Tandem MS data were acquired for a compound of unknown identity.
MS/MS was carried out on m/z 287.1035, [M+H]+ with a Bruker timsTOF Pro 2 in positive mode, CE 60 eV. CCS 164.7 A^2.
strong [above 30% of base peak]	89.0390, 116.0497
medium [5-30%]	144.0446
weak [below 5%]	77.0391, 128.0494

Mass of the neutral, [M+H]+ basis: 287.1035 - 1.0073 = 286.0962 Da
Of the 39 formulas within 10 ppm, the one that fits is C15H14N2O4 (+3.0 ppm, RDBE 10).
Main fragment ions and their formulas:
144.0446 C9H6NO+, loss of C6H9NO3
116.0497 C8H6N+, loss of C7H9NO4
77.0391 C6H5+, loss of C9H10N2O4; phenyl
We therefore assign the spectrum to O=C(O)CN(C(=O)c1coc(-c2ccccc2)n1)C1CC1, a compound of formula C15H14N2O4.
